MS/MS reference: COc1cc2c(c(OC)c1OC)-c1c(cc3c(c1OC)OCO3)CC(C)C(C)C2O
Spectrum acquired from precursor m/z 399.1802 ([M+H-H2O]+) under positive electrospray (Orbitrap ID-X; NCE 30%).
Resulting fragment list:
strong (>30%): 330.110 368.162 337.144 369.170 326.115
medium (5-30%): 399.181 338.152 353.139
